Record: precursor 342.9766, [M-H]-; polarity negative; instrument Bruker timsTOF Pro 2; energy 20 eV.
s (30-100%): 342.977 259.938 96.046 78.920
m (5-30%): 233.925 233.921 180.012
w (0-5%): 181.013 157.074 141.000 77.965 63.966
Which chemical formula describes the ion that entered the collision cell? C12H12BrN2O3S-
Major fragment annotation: 259.938 C8H7BrNO2S-; 180.012 C8H6NO2S-; 141.000 C6H5O2S-; 96.046 C5H6NO-; 78.920 Br-
Q: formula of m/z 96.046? C5H6NO-
What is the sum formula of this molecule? C12H13BrN2O3S
Sum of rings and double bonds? 7
Translate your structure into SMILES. C#CCNC(=O)CCNS(=O)(=O)c1ccccc1Br
